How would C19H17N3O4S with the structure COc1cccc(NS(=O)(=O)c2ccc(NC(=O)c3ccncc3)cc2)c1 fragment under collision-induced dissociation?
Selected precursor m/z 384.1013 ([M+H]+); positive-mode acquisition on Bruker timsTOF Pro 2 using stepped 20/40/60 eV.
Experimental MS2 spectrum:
79.0420	109
93.0575	94
94.0651	155
95.0491	42
106.0289	76
107.0366	29
122.0604	59
123.0682	999
138.0553	61
169.0764	89
197.0712	153
198.0791	509
261.0334	208
384.1016	223
